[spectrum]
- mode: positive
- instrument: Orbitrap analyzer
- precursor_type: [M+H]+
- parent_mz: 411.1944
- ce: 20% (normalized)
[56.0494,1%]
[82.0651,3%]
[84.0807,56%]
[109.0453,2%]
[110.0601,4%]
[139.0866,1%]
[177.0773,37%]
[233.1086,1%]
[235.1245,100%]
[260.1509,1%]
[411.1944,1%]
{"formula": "C21H23FN6O2", "fragments": "235.1245 C13H16FN2O+, 177.0773 C8H9N4O+, 110.0601 C6H8NO+, 84.0807 C5H10N+", "smiles": "Cn1cc(-c2cnc(OC3CCN(C(=O)NCc4ccc(F)cc4)CC3)nc2)cn1", "name": "N-[(4-fluorophenyl)methyl]-4-{[5-(1-methyl-1H-pyrazol-4-yl)pyrimidin-2-yl]oxy}piperidine-1-carboxamide"}
